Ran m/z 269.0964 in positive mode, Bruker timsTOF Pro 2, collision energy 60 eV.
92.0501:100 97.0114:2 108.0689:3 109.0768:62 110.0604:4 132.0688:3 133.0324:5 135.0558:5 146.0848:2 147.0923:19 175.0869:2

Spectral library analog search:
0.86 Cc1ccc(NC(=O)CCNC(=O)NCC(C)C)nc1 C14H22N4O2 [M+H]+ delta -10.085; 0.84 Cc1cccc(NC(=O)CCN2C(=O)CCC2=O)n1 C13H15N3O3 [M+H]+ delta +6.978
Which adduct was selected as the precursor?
[M+H]+
Elemental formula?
C12H16N2O3S
MS2 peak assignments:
147.0923 C9H11N2+, 135.0558 C7H7N2O+, 133.0324 C5H9O2S+, 132.0688 C8H8N2+, 110.0604 C6H8NO+, 109.0768 C6H9N2+, 92.0501 C6H6N+
Top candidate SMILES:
Cc1ccc(NC(=O)CC2CCS(=O)(=O)C2)nc1
